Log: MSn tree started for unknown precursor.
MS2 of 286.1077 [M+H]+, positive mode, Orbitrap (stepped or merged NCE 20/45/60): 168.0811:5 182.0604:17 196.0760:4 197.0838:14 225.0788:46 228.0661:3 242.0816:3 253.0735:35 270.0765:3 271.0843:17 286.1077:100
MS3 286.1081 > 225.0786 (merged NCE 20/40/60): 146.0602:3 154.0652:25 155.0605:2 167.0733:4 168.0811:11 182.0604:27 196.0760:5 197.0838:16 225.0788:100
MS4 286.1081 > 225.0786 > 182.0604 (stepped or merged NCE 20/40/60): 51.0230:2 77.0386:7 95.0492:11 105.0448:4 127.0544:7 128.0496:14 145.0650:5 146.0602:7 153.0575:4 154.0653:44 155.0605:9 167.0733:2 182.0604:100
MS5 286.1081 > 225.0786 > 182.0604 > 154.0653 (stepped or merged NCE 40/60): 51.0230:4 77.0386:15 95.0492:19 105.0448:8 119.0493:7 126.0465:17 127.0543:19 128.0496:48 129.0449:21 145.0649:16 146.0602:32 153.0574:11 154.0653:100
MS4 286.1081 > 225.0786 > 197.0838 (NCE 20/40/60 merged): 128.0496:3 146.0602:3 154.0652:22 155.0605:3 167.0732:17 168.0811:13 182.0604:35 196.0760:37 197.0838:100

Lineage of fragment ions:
C16H16NO4+ -(C2H5O2)-> C14H11NO2+ -(C2H3O)-> C12H8NO+ -(CO)-> C11H8N+
C16H16NO4+ -(C2H5O2)-> C14H11NO2+ -(CO)-> C13H11NO+
1. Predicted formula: C16H15NO4
2. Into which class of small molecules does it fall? Organoheterocyclic compounds > Quinolines and derivatives > Benzoquinolines
3. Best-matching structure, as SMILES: COc1cc2c(c(OC)c1O)c(=O)c1ccccc1n2C
